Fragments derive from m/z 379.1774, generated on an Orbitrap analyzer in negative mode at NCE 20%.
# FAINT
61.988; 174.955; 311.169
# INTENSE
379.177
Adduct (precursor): [M-H]-
Formula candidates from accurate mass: C21H24N4O3 (-0.4 ppm), C16H25ClN8O (+1.8 ppm), C10H26F2N6O7 (+4.1 ppm); 34 CHNOPSFCl formulas within 5 ppm
Which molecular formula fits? C21H24N4O3
IHD? 12
Identify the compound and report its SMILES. CCC(=O)N1CCCN(C(=O)c2cccc(NC(=O)c3cccnc3)c2)CC1
